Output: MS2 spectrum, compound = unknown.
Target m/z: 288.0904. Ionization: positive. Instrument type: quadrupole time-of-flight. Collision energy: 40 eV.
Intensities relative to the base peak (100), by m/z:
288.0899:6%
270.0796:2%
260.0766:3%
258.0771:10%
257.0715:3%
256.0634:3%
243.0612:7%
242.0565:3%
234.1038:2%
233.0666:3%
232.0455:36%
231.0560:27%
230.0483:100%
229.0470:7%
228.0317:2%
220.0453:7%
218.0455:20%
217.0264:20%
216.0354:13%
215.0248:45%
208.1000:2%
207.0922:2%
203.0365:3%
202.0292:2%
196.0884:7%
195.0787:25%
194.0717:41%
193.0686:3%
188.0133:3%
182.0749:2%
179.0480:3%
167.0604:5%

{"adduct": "[M+H]+", "fragments": "258.0771 C14H13ClN3+, 257.0715 C14H12ClN3+, 256.0634 C14H11ClN3+, 230.0483 C12H9ClN3+, 194.0717 C12H8N3+, 167.0604 C11H7N2+", "formula": "C15H14ClN3O", "smiles": "C(O)C1CN(c2c(C#N)cnc3c(Cl)cc(C)cc23)C1"}
